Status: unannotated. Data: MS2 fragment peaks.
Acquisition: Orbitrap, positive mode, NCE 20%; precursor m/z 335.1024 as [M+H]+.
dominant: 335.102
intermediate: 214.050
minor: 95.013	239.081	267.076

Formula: C19H14N2O4
Smiles: CN1C(=O)c2cc(NC(=O)c3ccco3)ccc2Oc2ccccc21
